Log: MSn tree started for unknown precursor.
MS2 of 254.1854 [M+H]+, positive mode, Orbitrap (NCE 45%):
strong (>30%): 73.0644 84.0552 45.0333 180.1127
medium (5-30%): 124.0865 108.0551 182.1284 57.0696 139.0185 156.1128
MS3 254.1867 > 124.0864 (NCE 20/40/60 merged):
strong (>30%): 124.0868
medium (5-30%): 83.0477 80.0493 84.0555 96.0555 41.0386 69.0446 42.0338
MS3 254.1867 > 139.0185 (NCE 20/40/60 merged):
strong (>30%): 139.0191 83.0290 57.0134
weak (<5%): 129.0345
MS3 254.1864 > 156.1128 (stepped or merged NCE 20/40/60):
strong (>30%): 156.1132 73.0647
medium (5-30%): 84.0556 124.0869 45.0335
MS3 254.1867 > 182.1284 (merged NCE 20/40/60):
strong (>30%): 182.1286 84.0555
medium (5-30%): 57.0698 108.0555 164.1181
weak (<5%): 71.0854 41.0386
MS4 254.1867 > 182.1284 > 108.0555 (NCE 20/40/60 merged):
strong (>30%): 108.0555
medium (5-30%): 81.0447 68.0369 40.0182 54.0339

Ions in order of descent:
C13H24N3O2+ -(C7H14O2)-> C6H10N3+
C13H24N3O2+ -(C6H10O)-> C7H14N3O+
C13H24N3O2+ -(C4H8O)-> C9H16N3O+ -(C4H10O)-> C5H6N3+
FORMULA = C13H23N3O2
SMILES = COCC(C)n1ccc(NC(=O)CC(C)(C)C)n1
